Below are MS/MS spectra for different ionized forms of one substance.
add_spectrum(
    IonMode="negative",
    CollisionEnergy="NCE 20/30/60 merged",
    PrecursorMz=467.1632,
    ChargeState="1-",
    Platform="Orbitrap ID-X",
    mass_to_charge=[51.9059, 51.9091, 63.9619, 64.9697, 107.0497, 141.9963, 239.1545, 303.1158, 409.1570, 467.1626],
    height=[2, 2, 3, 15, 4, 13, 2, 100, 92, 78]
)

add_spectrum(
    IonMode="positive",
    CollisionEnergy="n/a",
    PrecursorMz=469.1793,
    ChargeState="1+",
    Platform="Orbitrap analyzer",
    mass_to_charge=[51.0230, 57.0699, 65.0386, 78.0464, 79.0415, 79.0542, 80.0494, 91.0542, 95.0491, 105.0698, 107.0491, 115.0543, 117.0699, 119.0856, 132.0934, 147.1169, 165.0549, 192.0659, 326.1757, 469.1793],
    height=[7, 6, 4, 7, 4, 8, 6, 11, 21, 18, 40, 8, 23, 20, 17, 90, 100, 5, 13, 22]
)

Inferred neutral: 468.1705 from 467.1632 as [M-H]-, 468.1720 from 469.1793 as [M+H]+
FORMULA	C25H28N2O5S
FRAGMENTS	from the [M-H]- precursor, 409.1570 C23H25N2O3S-, 303.1158 C16H19N2O2S-, 141.9963 C5H4NO2S-, 107.0497 C7H7O-, 64.9697 HO2S-
NAME	Evatanepag
SMILES	c1c(CN(Cc2ccc(C(C)(C)C)cc2)S(=O)(=O)c2cccnc2)cccc1OCC(=O)O
